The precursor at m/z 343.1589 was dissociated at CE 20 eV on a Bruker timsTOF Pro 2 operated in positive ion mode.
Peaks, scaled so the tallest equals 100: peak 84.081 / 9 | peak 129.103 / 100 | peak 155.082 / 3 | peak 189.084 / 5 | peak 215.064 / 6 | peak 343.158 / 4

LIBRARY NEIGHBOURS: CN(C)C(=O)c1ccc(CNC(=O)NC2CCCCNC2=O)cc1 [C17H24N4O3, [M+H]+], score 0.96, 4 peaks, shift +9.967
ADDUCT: [M+H]+
CANDIDATE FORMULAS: C10H24ClFN8S (-0.3 ppm), C14H25ClF2N2O3 (-1.6 ppm), C15H20F2N4O3 (+3.7 ppm), C15H20F6N2 (-4.2 ppm), C11H27N4O4PS (+7.5 ppm); 51 CHNOPSFCl formulas within 10 ppm
FORMULA: C15H20F2N4O3
DIAGNOSTIC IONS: 84.081 = tetrahydropyridinium (piperidine type)
RDBE: 7
SMILES: n1ccc(CNC(=O)NC2C(=O)NCCC2C)cc1OCC(F)F
